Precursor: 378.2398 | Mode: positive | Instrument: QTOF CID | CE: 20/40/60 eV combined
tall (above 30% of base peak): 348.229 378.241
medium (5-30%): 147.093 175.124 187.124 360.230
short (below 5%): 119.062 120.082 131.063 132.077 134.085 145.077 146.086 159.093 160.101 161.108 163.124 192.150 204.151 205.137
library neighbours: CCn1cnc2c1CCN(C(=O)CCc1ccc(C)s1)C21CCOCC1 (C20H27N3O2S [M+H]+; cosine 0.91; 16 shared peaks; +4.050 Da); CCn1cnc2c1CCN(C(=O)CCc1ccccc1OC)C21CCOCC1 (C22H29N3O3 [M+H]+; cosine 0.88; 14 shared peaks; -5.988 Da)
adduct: [M+H]+
neutral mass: 377.2315
formula: C20H31N3O4
smiles: CCn1cnc2c1CCN(C(=O)CCOCC1CCCO1)C21CCOCC1
